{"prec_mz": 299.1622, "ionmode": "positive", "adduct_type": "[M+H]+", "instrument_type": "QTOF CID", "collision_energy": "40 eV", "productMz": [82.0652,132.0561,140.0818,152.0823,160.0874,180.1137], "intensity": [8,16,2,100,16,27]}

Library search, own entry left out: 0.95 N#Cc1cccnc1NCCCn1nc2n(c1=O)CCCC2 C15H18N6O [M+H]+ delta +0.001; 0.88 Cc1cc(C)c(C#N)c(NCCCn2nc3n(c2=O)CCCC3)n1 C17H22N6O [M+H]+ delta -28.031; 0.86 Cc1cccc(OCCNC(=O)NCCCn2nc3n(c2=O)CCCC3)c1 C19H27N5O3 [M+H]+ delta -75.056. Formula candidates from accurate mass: C12H27FN2OS2 (+0.1 ppm), C7H20ClFN10 (+1.4 ppm), C15H18N6O (+2.4 ppm), C13H28Cl2N2O (-9.9 ppm); 30 CHNOPSFCl formulas within 10 ppm. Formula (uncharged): C15H18N6O. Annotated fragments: 180.1137 C9H14N3O+; 160.0874 C9H10N3+; 152.0823 C7H10N3O+. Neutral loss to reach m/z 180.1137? C6H5N3. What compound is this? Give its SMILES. N#Cc1ccc(NCCCn2nc3n(c2=O)CCCC3)nc1.
